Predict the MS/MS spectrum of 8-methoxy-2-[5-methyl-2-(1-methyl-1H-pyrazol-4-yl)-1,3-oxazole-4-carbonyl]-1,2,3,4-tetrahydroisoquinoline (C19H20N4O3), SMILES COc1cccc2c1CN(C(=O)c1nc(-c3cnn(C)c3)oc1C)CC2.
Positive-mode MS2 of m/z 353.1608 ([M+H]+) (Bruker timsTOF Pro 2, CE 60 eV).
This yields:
peak_mz = [91.055, 93.045, 108.057, 115.055, 120.056, 148.052, 162.067, 190.061];
height = [4, 13, 2, 3, 100, 31, 6, 3];
CCS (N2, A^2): 187.2
